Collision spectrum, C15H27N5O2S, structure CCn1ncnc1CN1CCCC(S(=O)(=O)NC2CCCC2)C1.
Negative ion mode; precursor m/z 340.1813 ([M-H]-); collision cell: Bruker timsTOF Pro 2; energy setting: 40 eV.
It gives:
strong (>30%): 148.044 [C5H10NO2S-]
medium (5-30%): 63.963 [O2S-] 64.970 [HO2S-] 147.036 340.182 [C15H26N5O2S-]
CCS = 181.5
